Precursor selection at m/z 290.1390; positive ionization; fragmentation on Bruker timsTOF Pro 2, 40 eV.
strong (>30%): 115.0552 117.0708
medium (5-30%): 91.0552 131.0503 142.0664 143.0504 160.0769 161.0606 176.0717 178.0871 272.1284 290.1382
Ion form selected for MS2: [M+H]+
Give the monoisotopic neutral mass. 289.1314
Which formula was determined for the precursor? C16H20NO4+
Identify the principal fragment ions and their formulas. 272.1284 C16H18NO3+, 178.0871 C10H12NO2+, 142.0664 C10H8N+, 117.0708 C9H9+, 115.0552 C9H7+
Interpret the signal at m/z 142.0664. C10H8N+
NEUTRAL_LOSSES: H2O (water) to 272.1284
Are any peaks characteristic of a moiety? 91.0552 = benzyl/tropylium
State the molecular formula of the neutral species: C16H19NO4
Count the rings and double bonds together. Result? 8
Identify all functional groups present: carboxylic acid, amide, benzene ring
Candidate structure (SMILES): O=C(O)c1cccc2c1CCN(C(=O)C1CCOCC1)C2
